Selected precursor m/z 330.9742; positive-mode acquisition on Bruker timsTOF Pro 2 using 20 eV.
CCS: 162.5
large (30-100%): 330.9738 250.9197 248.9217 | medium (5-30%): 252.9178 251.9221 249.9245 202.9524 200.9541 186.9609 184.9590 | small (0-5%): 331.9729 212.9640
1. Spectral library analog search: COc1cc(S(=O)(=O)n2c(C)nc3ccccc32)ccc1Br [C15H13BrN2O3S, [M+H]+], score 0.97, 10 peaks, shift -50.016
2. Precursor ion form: [M+H]+
3. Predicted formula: C11H11BrN2O3S
4. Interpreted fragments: 248.9217 C7H6BrO3S+, 184.9590 C7H6BrO+
5. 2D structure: COc1cc(S(=O)(=O)n2ccnc2C)ccc1Br
6. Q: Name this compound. 1-(4-bromo-3-methoxybenzenesulfonyl)-2-methyl-1H-imidazole
